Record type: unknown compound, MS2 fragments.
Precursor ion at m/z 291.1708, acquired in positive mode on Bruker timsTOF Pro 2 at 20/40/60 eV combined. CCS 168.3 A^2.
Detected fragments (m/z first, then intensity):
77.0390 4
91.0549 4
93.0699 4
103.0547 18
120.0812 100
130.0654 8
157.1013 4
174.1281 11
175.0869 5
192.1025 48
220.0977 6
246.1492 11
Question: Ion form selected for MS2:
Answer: [M+H]+
Question: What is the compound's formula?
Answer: C16H22N2O3
Question: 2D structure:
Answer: CC(OCC1CC1)C(=O)NC(Cc1ccccc1)C(N)=O
